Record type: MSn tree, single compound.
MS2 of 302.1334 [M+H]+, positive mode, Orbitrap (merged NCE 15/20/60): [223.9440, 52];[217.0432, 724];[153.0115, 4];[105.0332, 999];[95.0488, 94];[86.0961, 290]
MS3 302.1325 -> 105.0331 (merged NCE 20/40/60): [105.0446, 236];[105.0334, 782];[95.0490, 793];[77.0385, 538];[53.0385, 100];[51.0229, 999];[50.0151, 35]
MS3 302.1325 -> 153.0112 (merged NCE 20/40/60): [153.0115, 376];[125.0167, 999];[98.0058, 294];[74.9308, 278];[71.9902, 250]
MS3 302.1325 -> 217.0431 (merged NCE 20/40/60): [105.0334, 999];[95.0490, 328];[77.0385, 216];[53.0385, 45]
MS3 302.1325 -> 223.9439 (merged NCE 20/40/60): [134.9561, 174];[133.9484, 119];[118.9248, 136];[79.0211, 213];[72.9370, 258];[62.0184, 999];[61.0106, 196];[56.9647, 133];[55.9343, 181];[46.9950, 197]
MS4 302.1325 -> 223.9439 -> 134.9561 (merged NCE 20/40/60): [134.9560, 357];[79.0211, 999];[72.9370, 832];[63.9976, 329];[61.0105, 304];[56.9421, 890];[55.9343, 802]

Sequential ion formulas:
C16H20N3OS+ -(C9H15N3S)-> C7H5O+
C16H20N3OS+ -(C10H15N)-> C6H5N2OS+
C16H20N3OS+ -(C5H11N)-> C11H9N2OS+
Assigned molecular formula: C16H19N3OS
Proposed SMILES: O=C(Nc1ncc(CN2CCCCC2)s1)c1ccccc1
